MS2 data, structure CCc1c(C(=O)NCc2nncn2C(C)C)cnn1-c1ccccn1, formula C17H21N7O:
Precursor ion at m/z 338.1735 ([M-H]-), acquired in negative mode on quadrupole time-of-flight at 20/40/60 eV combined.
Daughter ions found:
strong (>30%): 93.046 172.088 296.127 338.174
medium (5-30%): 78.035 123.032
weak (<5%): 174.078 216.126
Collision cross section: 187.5
